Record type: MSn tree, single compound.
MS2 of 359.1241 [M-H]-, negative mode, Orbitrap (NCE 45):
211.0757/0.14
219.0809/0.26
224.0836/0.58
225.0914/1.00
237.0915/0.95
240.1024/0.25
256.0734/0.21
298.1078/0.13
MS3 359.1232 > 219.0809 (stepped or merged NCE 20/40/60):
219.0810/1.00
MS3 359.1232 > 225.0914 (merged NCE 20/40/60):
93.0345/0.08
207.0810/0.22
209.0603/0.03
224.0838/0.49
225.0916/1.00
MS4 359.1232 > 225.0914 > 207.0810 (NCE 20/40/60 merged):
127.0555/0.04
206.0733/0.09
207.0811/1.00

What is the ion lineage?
C18H19N2O6- -(C3H6N2O4)-> C15H13O2- -(H2O)-> C15H11O-
Question: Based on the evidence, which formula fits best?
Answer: C18H20N2O6
Question: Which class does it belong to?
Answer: Carboxylic acids and derivatives / Amino acids, peptides, and analogues
Question: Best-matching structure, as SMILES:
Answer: NC(Cc1ccc(O)c(-c2cc(CC(N)C(=O)O)ccc2O)c1)C(=O)O
Question: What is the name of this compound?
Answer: L,L-dityrosine
